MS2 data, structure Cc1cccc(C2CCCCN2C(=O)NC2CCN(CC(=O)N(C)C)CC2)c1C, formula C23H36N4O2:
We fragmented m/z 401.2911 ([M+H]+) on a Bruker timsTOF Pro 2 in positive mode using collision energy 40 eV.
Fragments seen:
96.081 [69] C6H10N+
105.070 [46] C8H9+
119.086 [109] C9H11+
133.065 [875]
139.087 [999] C7H11N2O+
169.134 [44] C9H17N2O+
173.133 [71] C13H17+
188.144 [31] C13H18N+
190.160 [137] C13H20N+
198.128 [29] C14H16N+
212.140 [387] C10H18N3O2+
216.139 [237] C14H18NO+
